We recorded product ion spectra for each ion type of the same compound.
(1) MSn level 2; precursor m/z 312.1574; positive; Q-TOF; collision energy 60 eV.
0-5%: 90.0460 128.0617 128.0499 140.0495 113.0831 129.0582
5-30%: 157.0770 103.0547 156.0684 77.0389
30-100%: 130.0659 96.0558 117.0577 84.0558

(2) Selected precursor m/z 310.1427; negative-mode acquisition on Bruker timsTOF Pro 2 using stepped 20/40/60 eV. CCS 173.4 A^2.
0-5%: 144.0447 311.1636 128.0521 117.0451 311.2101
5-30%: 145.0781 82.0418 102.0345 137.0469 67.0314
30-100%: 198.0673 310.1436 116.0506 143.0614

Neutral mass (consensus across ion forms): 311.1501 from 312.1574 as [M+H]+, 311.1500 from 310.1427 as [M-H]-
What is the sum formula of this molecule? C15H17N7O. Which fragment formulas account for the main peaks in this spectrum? from the [M-H]- precursor, 198.0673 C11H8N3O-; 145.0781 C9H9N2-; 143.0614 C9H7N2-; 116.0506 C8H6N-; 82.0418 C3H4N3-. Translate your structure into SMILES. N(Cc1ccccc1-n1cccn1)C(=O)NCc1ncnn1C. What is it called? 3-[(1-methyl-1H-1,2,4-triazol-5-yl)methyl]-1-{[2-(1H-pyrazol-1-yl)phenyl]methyl}urea.
